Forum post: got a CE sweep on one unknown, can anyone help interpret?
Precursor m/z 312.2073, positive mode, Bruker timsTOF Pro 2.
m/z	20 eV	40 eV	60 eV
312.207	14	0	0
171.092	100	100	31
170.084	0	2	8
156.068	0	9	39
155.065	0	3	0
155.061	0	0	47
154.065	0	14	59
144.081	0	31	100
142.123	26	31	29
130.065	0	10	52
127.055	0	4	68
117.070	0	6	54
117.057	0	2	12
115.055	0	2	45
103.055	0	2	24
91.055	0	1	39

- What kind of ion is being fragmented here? [M+H]+
- Which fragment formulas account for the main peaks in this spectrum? 171.092 C11H11N2+, 156.068 C10H8N2+, 155.061 C10H7N2+, 154.065 C11H8N+, 142.123 C8H16NO+, 91.055 C7H7+
- What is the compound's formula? C19H25N3O
- What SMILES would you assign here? n1cc(CN2CCC3(CCCOC3)C2)c(-c2cccc(C)c2)[nH]1
- So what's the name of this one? 2-{[5-(3-methylphenyl)-1H-pyrazol-4-yl]methyl}-7-oxa-2-azaspiro[4.5]decane
